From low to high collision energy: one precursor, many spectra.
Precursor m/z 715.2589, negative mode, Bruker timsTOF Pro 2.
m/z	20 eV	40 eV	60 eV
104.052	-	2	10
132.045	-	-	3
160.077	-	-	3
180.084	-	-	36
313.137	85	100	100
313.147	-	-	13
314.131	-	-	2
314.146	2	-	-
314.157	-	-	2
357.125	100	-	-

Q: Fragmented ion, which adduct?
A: [2M-H]-
Q: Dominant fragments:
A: 357.125 C19H18FN2O4-; 180.084 C10H11FNO-
Q: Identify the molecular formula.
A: C19H19FN2O4
Q: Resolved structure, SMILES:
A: O=C(NC(C(=O)O)c1ccccc1)c1ccc(N2CCOCC2)c(F)c1
